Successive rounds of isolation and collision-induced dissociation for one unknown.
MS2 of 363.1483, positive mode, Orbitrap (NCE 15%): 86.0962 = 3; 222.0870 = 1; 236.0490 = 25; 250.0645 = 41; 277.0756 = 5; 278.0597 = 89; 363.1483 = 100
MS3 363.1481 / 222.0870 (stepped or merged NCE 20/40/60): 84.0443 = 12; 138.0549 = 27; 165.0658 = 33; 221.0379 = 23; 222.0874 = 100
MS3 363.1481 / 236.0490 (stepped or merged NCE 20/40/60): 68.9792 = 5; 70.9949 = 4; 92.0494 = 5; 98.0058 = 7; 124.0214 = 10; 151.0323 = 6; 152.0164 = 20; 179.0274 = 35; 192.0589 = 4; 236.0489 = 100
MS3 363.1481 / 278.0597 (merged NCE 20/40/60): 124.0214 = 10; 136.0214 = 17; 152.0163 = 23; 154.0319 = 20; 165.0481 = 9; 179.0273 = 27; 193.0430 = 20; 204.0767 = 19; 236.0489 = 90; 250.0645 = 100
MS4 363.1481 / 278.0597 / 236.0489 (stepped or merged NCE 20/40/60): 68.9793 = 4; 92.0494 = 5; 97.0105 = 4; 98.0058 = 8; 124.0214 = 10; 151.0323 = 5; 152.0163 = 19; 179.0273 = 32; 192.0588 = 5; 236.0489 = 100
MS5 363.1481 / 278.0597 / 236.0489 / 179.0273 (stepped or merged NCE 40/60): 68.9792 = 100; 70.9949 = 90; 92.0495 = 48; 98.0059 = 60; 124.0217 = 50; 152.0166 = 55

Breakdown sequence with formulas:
C17H23N4O3S+, minus C7H13NO gives C10H10N3O2S+
C17H23N4O3S+, minus C5H11N gives C12H12N3O3S+, minus C2H2O gives C10H10N3O2S+, minus C2H3NO gives C8H7N2OS+
{"adduct": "[M+H]+", "formula": "C17H22N4O3S", "smiles": "Cc1cnc2c(c1SCC(=O)NC1CCCC1)c(=O)n(C)c(=O)n2C"}
